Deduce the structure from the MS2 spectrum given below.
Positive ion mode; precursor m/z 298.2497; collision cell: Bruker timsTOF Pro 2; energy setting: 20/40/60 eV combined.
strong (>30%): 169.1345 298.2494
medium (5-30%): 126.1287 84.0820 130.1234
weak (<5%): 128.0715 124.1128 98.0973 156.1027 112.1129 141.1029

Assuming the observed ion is [M+H]+, M is 298.2497 - 1.0073 = 297.2424 Da.
3 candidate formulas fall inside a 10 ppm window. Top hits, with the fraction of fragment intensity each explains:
C16H31N3O2 +2.7 ppm, 92%
C9H28FN9O +7.9 ppm, 6%
C11H29F2N7 -9.5 ppm, 0%
m/z 128.0715 fits C6H10NO2+ from C16H31N3O2 but has no sub-formula in C9H28FN9O.
Top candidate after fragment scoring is C16H31N3O2 at +2.7 ppm with RDBE 3.
Peak-by-peak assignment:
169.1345 C9H17N2O+, loss of C7H15NO
130.1234 C7H16NO+, loss of C9H16N2O
128.0715 C6H10NO2+, loss of C10H22N2
126.1287 C8H16N+, loss of C8H16N2O2
84.0820 C5H10N+, loss of C11H22N2O2; tetrahydropyridinium (piperidine type)
Hit: 4-ethoxy-N-(1-propylpiperidin-4-yl)piperidine-1-carboxamide, C16H31N3O2, CCCN1CCC(NC(=O)N2CCC(OCC)CC2)CC1
